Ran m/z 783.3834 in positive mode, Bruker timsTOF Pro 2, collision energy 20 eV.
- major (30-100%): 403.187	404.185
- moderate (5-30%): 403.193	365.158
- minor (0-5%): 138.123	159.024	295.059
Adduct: [2M+Na]+
Which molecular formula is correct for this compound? C20H24N6O2
Annotated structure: CN(C)c1ncccc1CNC(=O)N1CCN(c2nc3ccccc3o2)CC1
